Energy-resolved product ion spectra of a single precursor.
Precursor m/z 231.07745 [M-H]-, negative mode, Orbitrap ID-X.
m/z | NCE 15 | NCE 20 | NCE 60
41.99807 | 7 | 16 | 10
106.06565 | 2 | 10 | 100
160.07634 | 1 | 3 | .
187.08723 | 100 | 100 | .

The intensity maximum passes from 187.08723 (C11H11N2O-) at low energy to 106.06565 (C7H8N-) at high energy.
Which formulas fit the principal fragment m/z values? 187.08723 C11H11N2O-, 106.06565 C7H8N-, 41.99807 CNO-. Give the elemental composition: C12H12N2O3. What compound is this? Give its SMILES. Cc1cccc(N2N=C(C(=O)O)CCC2=O)c1.
